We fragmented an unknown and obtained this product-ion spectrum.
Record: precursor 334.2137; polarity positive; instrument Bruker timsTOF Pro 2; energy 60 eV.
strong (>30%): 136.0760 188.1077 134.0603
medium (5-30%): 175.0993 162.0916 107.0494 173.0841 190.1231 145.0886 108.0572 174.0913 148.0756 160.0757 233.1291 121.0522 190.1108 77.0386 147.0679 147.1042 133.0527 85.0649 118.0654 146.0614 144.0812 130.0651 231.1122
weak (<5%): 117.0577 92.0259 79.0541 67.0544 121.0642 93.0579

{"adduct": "[M+H]+", "formula": "C18H27N3O3", "smiles": "COc1cccc(N2CCC(CNC(=O)NCC3CCCO3)C2)c1"}
